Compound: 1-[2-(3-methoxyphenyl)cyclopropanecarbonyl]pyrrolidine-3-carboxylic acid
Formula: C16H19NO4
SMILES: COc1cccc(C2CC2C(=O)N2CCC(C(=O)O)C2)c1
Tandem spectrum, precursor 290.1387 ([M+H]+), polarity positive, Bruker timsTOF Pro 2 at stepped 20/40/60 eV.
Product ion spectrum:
"290.140","26" "175.076","100" "160.053","86" "157.065","11" "147.081","21" "144.057","17" "143.049","9" "132.057","22" "131.050","34" "128.062","6" "127.055","10" "116.069","44" "115.055","28" "98.060","14" "91.054","21"
CCS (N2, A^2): 171.6
